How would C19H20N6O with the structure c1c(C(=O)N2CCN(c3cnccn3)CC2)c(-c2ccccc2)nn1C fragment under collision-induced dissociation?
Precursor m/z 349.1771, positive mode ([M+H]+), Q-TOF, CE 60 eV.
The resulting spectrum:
**MAJOR (above 30% of base peak)** 116.0499	142.0528	144.0447	185.0712
**MODERATE (5-30%)** 77.0391	89.0392	128.0498	128.0625	130.0301	130.0653
**MINOR (below 5%)** 103.0547	127.0549	156.0684	157.0757	158.0599	170.0477
CCS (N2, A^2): 175.1
